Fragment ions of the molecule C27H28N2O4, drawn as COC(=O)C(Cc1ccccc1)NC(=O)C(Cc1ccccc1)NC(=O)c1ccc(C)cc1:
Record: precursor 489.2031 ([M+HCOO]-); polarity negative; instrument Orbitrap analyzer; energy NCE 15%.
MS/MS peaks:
# Product m/z	norm. int.	Ion
44.9978	31	CHO2-
134.0607	32	C8H8NO-
276.1018	90	C18H14NO2-
281.1284	25	C17H17N2O2-
308.1279	71	C19H18NO3-
411.1697	86	C26H23N2O3-
443.1960	1000	C27H27N2O4-
